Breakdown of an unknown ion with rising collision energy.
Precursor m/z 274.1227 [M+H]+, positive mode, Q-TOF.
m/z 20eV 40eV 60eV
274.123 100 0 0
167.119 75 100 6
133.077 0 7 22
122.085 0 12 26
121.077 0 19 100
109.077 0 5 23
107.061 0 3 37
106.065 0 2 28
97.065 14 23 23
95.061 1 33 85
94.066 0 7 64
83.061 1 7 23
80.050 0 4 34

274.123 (C11H20N3O3S+) rules the low-energy spectrum, and 121.077 (C7H9N2+) rules the high-energy one.
Interpreted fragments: 167.119 C9H15N2O+; 133.077 C8H9N2+; 122.085 C7H10N2+; 121.077 C7H9N2+; 109.077 C6H9N2+; 107.061 C6H7N2+; 106.065 C7H8N+; 97.065 C6H9O+. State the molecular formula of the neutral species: C11H19N3O3S. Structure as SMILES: Cn1nccc1C1OCCCC1CNS(C)(=O)=O.
